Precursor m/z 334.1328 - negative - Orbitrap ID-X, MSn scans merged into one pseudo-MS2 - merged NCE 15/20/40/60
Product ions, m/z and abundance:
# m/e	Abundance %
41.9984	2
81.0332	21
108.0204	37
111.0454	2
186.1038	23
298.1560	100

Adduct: [M+Cl]-
What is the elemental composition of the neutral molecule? C17H21N3O2
What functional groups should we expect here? amide, benzene ring, pyrazole
Which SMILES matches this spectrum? Cc1cccc(Cn2nccc2NC(=O)C2CCOCC2)c1
